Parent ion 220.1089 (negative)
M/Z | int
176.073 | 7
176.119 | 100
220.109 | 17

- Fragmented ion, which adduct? [M-H]-
- What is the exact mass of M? 221.1164
- What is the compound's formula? C11H15N3O2
- Connectivity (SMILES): CN1CCN(c2cc(C(=O)O)ccn2)CC1
- Instrument: Orbitrap ID-X
- CE: NCE 30
